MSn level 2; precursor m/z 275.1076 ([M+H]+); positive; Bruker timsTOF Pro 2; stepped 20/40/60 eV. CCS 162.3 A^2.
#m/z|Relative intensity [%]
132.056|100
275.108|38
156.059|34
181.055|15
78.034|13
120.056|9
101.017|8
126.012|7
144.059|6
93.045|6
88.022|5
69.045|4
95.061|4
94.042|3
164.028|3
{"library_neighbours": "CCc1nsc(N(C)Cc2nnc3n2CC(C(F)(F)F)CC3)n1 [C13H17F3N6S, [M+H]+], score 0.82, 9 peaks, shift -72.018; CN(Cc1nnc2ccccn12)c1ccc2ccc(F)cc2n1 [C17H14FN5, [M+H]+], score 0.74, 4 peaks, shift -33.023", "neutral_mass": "274.1001", "candidate_formulas": "C12H14N6S (+0.9 ppm), C8H19FN2O5S (+1.7 ppm), C10H16FN4O2P (+3.0 ppm), C9H12F2N6O2 (+4.9 ppm), C14H12F2N4 (-9.8 ppm); 35 CHNOPSFCl formulas within 10 ppm", "formula": "C12H14N6S", "name": "3-ethyl-N-methyl-N-({[1,2,4]triazolo[4,3-a]pyridin-3-yl}methyl)-1,2,4-thiadiazol-5-amine", "smiles": "CCc1nsc(N(C)Cc2nnc3ccccn23)n1"}
